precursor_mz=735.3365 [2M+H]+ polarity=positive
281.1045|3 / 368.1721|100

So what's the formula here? C19H21N5O3. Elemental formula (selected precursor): C38H43N10O6+. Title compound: 4-amino-2-cyclopropyl-N-[3-(morpholine-4-carbonyl)phenyl]pyrimidine-5-carboxamide. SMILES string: Nc1nc(C2CC2)ncc1C(=O)Nc1cccc(C(=O)N2CCOCC2)c1. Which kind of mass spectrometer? Bruker timsTOF Pro 2. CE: 40 eV. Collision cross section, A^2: 276.0.
